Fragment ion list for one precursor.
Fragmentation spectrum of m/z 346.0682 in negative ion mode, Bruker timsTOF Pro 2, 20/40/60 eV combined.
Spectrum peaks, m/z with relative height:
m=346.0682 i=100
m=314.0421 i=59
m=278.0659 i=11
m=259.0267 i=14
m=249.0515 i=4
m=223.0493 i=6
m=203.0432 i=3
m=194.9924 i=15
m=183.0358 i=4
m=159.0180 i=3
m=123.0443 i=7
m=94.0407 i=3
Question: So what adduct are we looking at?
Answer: [M-H]-
Question: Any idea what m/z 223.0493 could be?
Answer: C11H6F3N2-
Question: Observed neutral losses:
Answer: CH4O (methanol) to 314.0421
Question: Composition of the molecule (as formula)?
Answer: C13H13ClF3N5O
Question: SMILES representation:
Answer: COC1CN(c2ncc(C(F)(F)F)cc2Cl)CC1c1c[nH]nn1
